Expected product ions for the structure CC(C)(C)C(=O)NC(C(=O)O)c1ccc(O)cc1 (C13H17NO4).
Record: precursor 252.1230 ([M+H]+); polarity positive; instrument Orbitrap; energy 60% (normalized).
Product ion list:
57.070|100% 95.049|30% 102.091|20% 123.044|17% 122.060|5% 84.080|4% 41.038|4% 151.038|3% 85.064|3%
